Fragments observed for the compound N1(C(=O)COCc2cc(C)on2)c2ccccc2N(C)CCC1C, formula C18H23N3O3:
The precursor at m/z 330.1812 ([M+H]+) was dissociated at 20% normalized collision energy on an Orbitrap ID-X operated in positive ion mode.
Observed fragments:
330.181 100
312.172 2
217.134 12
189.139 3
177.139 5
175.123 22
156.065 7
154.050 61
126.055 50
114.055 3
